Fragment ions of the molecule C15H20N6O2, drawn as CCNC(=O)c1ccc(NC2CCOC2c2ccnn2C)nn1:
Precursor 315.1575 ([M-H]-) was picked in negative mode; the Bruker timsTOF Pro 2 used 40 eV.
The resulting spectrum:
165.078 <1.00> [C7H9N4O-]
198.079 <0.96> [C10H8N5-]
94.042 <0.93> [C4H4N3-]
81.046 <0.55> [C4H5N2-]
244.121 <0.25> [C12H14N5O-]
187.099 <0.20> [C10H11N4-]
134.072 <0.13> [C7H8N3-]
214.110 <0.11> [C11H12N5-]
CCS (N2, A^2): 179.8
